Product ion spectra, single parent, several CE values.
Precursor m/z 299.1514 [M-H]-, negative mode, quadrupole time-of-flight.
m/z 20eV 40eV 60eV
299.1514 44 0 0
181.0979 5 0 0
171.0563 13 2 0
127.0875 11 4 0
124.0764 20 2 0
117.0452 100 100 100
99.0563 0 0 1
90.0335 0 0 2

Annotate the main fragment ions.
171.0563 C10H7N2O-; 127.0875 C6H11N2O-; 124.0764 C7H10NO-; 117.0452 C7H5N2-
Deduce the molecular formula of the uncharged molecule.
C16H20N4O2
Top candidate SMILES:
CNC(=O)C1CCCN1CCC(=O)Nc1ccccc1C#N
